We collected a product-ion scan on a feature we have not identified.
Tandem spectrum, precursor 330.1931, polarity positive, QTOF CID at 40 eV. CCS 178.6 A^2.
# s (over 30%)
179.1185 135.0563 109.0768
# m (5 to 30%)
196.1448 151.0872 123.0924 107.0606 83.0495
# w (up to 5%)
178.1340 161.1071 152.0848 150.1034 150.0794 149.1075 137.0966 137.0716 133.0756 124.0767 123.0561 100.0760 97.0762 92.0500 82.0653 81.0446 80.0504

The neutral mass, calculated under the [M+H]+ assumption, is 330.1931 - 1.0073 = 329.1858 Da.
Taking C17H23N5O2 from the 26 candidates at 10 ppm (+2.0 ppm error, RDBE 9).
Fragment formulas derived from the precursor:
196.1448 C10H18N3O+, loss of C7H6N2O
179.1185 C10H15N2O+, loss of C7H9N3O
151.0872 C8H11N2O+, loss of C9H13N3O
135.0563 C7H7N2O+, loss of C10H17N3O
123.0924 C7H11N2+, loss of C10H13N3O2
109.0768 C6H9N2+, loss of C11H15N3O2
107.0606 C6H7N2+, loss of C11H17N3O2
83.0495 C5H7O+, loss of C12H17N5O
81.0446 C4H5N2+, loss of C13H19N3O2
Structural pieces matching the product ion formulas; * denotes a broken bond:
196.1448 *NC1CCCOC1c1cnn(CC)c1
179.1185 *C1CCCOC1c1cnn(CC)c1
135.0563 *C(=O)Nc1cnccc1C
109.0768 *Nc1cnccc1C
Thus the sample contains 3-[(2R,3S)-2-(1-ethyl-1H-pyrazol-4-yl)oxan-3-yl]-1-(4-methylpyridin-3-yl)urea (C17H23N5O2), drawn as CCn1cc(C2OCCCC2NC(=O)Nc2cnccc2C)cn1.
